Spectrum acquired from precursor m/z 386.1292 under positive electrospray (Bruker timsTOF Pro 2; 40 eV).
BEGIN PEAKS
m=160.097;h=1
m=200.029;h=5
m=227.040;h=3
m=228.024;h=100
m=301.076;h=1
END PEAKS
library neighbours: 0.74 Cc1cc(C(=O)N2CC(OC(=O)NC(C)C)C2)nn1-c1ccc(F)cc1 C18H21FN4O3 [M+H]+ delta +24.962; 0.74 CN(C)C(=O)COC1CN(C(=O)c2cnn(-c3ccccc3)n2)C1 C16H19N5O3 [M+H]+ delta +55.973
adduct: [M+H]+
neutral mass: 385.1209
formula: C18H19N5O3S
fragments: 228.024 C11H6N3OS+; 200.029 C10H6N3S+
name: 1-[7-(thiophen-2-yl)pyrazolo[1,5-a]pyrimidine-3-carbonyl]azetidin-3-yl N-(propan-2-yl)carbamate
smiles: CC(C)NC(=O)OC1CN(C(=O)c2cnn3c(-c4cccs4)ccnc23)C1
